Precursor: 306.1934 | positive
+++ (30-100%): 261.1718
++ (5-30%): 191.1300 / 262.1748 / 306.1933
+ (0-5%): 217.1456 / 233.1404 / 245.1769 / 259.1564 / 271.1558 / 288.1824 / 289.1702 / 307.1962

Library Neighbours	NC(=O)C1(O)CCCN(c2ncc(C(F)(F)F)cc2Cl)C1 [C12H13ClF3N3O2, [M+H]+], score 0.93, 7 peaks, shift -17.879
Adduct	[M+H]+
Neutral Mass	305.1852
Candidate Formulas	C15H23N5O2 (+3.1 ppm), C12H27N5O2S (-7.9 ppm), C12H24F5N3 (-9.6 ppm); 11 CHNOPSFCl formulas within 10 ppm
Formula	C15H23N5O2
Fragments	261.1718 C14H21N4O+; 245.1769 C14H21N4+; 233.1404 C12H17N4O+; 191.1300 C10H15N4+
Smiles	NC(=O)C1(O)CCCN(c2cc(N3CCCCC3)ncn2)C1
Instrument	Bruker timsTOF Pro 2
Collision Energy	40 eV
Ccs	173.6
